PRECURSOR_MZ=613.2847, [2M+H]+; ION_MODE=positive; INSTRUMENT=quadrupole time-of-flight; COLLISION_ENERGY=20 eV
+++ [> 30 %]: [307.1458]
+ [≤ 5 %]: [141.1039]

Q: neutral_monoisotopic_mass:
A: 306.1380
Q: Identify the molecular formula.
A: C16H19FN2O3
Q: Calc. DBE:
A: 8
Q: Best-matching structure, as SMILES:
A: COc1ccc(CC(=O)N2CCCC3C(=O)NCC32)cc1F
Q: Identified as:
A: (4aR,7aS)-1-[2-(3-fluoro-4-methoxyphenyl)acetyl]-octahydro-1H-pyrrolo[3,4-b]pyridin-5-one
